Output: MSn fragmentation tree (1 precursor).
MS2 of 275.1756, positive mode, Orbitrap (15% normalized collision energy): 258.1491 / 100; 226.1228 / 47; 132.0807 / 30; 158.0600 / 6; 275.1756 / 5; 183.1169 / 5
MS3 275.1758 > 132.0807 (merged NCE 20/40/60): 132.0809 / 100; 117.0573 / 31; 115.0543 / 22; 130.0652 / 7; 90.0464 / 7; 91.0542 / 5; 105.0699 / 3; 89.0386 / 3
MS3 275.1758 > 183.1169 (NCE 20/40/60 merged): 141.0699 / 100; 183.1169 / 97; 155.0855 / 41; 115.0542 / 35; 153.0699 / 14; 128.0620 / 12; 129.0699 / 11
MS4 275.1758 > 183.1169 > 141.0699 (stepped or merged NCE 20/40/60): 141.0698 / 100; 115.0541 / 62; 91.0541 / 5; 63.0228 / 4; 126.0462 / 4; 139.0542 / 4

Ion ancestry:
C16H23N2O2+ -(C7H13NO2)-> C9H10N+
Adduct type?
[M+H]+
Formula:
C16H22N2O2
Structure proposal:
COC1(CC(=O)NC2Cc3ccccc3C2N)CCC1
